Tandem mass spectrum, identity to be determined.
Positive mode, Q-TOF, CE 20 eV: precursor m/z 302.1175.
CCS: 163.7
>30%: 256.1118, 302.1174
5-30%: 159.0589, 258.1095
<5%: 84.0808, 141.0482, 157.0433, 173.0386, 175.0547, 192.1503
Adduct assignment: [M+H]+. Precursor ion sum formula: C12H20N3O4S+. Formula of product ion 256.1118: C11H18N3O2S+. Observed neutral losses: CH2O2 (formic acid (or H2O + CO)) to 256.1118. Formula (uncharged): C12H19N3O4S. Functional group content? carboxylic acid; sulfonamide; pyrrolidine; imidazole. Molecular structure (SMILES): c1(C(C)C)nc(S(=O)(=O)N2C(C)CCC2C(=O)O)c[nH]1.
